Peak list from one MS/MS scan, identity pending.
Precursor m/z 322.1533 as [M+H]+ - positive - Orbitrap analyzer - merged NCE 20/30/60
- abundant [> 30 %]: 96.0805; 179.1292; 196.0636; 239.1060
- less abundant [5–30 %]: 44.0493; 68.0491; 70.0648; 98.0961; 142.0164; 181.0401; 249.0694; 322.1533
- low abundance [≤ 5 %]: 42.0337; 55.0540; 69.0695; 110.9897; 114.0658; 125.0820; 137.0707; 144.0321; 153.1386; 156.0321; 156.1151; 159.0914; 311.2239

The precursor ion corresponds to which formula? C14H21ClN7+. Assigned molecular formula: C14H20ClN7. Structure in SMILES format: CN(c1ncc(Cl)cn1)C1CCN(Cc2ncnn2C)CC1.
